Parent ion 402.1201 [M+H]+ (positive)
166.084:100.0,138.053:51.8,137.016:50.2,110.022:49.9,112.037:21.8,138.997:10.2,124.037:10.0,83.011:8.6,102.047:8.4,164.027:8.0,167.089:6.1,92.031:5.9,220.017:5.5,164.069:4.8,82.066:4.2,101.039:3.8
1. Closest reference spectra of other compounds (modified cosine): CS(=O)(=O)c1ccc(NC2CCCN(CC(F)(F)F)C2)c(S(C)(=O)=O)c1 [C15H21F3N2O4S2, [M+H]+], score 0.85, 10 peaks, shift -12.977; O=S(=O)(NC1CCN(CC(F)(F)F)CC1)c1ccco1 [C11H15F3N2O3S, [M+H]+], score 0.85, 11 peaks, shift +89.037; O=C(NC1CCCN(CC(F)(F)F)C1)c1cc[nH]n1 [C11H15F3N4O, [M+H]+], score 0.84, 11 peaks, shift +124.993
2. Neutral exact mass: 401.1118
3. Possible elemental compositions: C10H17F6N5O5 (-1.4 ppm), C18H19ClF3N3O2 (+2.6 ppm), C11H21FN5O8P (+4.1 ppm), C8H23ClF3N9S2 (-7.5 ppm); 163 CHNOPSFCl formulas within 10 ppm
4. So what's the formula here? C18H19ClF3N3O2
5. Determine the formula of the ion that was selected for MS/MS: C18H20ClF3N3O2+
6. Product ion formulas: 166.084 C7H11F3N+; 138.053 C5H7F3N+; 110.022 C3H3F3N+
7. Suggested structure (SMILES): O=C(Cc1coc(-c2ccc(Cl)cc2)n1)NC1CCCN(CC(F)(F)F)C1
8. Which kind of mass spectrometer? Bruker timsTOF Pro 2
9. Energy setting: 60 eV
10. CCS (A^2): 193.4
